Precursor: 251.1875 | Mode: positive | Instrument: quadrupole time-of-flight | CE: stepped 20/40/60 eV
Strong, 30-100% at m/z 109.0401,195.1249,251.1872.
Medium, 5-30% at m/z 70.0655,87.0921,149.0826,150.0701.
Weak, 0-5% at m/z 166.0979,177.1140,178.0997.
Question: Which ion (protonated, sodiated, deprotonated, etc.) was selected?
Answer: [M+H]+
Question: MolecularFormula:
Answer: C13H22N4O
Question: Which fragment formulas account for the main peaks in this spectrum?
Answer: 195.1249 C9H15N4O+; 178.0997 C9H12N3O+; 149.0826 C7H9N4+; 109.0401 C5H5N2O+; 87.0921 C4H11N2+; 70.0655 C4H8N+
Question: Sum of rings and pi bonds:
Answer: 5
Question: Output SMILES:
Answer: Cc1cc(C(=O)N2CCC(N)C2)nn1C(C)(C)C
